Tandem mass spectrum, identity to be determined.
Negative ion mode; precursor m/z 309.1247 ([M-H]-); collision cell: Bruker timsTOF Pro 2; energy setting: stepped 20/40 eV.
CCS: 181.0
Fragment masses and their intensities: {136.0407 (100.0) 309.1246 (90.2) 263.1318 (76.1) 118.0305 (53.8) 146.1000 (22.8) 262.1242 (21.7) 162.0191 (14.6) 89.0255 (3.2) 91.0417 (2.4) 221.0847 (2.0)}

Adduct [M-H]- -> M = 309.1247 + 1.0073 = 310.1320 Da
The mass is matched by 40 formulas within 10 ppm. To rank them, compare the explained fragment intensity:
C18H18N2O3 +0.8 ppm, 90%
C15H19FN2O4 -2.9 ppm, 90%
C12H19N6O2P +4.1 ppm, 90%
C11H15FN8O2 +5.7 ppm, 90%
Tie-break: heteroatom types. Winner C18H18N2O3 (+0.8 ppm, RDBE 11); runner-up C15H19FN2O4 needs more element kinds.
Diagnostic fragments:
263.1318 C18H17NO-, loss of a nitro radical (NO2)
262.1242 C18H16NO-, loss of HNO2
162.0191 C8H4NO3-, loss of C10H13N
136.0407 C7H6NO2-, loss of C11H11NO
118.0305 C7H4NO-, loss of C11H13NO2
Spectrum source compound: O=C(Cc1ccccc1[N+](=O)[O-])Nc1cccc2c1CCCC2, C18H18N2O3.
